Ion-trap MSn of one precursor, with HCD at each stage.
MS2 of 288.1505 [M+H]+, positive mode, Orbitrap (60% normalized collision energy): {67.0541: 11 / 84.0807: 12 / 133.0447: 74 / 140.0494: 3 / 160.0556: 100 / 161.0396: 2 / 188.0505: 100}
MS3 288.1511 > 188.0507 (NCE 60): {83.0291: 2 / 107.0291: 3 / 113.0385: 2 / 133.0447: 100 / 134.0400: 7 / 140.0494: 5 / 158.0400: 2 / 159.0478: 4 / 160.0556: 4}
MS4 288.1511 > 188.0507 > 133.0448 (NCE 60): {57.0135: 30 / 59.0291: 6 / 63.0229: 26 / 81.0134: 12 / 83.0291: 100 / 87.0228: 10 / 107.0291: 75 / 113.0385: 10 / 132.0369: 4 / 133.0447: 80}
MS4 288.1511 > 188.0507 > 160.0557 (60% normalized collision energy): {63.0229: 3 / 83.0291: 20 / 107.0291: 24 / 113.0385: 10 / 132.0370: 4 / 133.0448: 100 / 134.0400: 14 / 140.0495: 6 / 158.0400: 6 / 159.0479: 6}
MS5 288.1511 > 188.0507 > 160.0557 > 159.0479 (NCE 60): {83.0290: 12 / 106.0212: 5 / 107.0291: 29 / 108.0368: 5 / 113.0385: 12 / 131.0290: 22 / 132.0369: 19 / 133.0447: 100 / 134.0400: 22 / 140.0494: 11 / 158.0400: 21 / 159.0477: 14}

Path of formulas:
C16H19FN3O+ -(C5H12N2)-> C11H7FNO+ -(C2HNO)-> C9H6F+
C16H19FN3O+ -(C5H12N2)-> C11H7FNO+ -(CO)-> C10H7FN+ -(H)-> C10H6FN+
Q: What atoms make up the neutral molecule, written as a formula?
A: C16H18FN3O
Q: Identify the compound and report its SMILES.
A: NC(CNC(=O)c1c[nH]cc1-c1ccc(F)cc1)C1CC1
